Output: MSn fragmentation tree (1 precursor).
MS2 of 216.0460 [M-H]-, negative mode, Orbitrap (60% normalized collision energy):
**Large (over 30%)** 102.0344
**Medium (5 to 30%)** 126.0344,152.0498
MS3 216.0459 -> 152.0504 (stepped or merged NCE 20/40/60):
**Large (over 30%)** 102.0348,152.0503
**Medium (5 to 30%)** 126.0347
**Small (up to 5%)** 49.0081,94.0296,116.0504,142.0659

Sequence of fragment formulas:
C12H7FNO2- -(CHFO2)-> C11H6N-
1. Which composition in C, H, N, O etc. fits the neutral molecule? C12H8FNO2
2. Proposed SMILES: O=C(O)c1ccc(-c2ccncc2)c(F)c1
